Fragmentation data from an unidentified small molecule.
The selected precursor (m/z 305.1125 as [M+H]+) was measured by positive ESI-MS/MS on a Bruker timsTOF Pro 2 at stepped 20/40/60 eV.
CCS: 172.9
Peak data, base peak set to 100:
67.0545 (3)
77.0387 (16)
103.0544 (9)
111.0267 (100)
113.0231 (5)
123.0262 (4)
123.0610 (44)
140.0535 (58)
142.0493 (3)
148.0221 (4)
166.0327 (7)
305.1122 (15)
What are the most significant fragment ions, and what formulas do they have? 123.0610 C8H8F+, 111.0267 C6H7S+, 77.0387 C6H5+. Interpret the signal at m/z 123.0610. C8H8F+. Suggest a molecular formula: C16H17FN2OS. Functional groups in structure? urea; benzene ring; thiophene; aryl fluoride. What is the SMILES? C(=O)(NCc1ccc(C)c(F)c1)N1CCc2sccc2C1.
